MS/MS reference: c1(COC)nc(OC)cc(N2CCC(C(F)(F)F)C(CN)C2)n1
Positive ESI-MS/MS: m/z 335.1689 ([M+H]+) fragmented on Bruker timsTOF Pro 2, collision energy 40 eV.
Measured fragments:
- below 5%: 190.098
- 5-30%: 82.029, 123.056, 140.082, 150.067, 152.082, 177.092, 181.109, 182.093, 217.121, 246.088, 273.109, 290.112, 303.144
- above 30% of base peak: 164.071, 196.110, 274.117, 286.117, 318.143, 335.170
Ion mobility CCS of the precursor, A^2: 170.4
